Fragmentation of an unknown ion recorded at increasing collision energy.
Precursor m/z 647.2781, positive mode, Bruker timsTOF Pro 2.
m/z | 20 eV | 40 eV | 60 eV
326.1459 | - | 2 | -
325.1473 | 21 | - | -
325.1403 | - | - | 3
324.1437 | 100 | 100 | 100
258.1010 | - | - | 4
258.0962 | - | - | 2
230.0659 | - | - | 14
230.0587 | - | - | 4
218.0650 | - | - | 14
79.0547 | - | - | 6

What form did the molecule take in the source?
[2M+H]+
What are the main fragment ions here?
324.1437 C15H17F3N5+, 230.0659 C8H7F3N5+, 218.0650 C7H7F3N5+
Molecular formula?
C15H16F3N5
Structure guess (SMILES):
Cc1cc(N2CC3C4CCC(C4)C32)n2nc(C(F)(F)F)nc2n1
